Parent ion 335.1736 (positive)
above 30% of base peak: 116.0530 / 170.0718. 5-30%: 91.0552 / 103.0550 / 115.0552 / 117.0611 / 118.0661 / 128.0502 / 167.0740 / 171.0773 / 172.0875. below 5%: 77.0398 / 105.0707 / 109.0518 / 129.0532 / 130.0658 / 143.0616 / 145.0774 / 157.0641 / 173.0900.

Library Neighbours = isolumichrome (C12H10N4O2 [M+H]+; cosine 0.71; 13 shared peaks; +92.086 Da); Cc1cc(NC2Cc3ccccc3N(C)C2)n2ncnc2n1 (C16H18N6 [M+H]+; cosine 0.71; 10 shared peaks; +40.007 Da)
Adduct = [M+H]+
Formula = C17H18N8
Precursor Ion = C17H19N8+
Rdbe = 13
Smiles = Cc1nc2ncnn2c(NCc2ccccc2Cn2cncn2)c1C
Instrument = Bruker timsTOF Pro 2
Collision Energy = 60 eV
Ccs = 175.4
